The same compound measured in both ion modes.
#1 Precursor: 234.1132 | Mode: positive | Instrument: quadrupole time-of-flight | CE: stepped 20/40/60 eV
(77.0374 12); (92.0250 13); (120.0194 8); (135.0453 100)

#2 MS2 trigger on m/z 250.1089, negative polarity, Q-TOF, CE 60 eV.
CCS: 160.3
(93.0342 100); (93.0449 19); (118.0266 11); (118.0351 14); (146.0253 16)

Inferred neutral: 251.1165 from 234.1132 as [M+H-H2O]+, 251.1162 from 250.1089 as [M-H]-
Neutral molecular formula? C13H17NO4. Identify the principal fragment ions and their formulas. from the [M+H-H2O]+ precursor, 135.0453 C8H7O2+; 120.0194 C7H4O2+; 92.0250 C6H4O+; 77.0374 C6H5+. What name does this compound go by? 2-[(2-methoxyphenyl)formamido]-3-methylbutanoic acid. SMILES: COc1ccccc1C(=O)NC(C(=O)O)C(C)C.
